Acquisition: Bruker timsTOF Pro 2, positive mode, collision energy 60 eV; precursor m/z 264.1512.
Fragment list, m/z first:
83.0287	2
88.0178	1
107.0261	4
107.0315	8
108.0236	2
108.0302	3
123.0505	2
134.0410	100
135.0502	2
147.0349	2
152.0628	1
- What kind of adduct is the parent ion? [M+H]+
- Major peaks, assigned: 134.0410 C8H5FN+; 107.0315 C7H4F+
- Chemical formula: C14H18FN3O
- Translate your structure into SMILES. CC(C)(C)N(CC(N)=O)Cc1ccc(F)cc1C#N
